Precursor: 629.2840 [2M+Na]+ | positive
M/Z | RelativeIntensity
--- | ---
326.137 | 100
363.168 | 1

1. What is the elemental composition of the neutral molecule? C17H21NO4
2. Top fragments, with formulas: 326.137 C17H21NNaO4+
3. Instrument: Bruker timsTOF Pro 2
4. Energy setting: 40 eV
5. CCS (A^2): 255.8
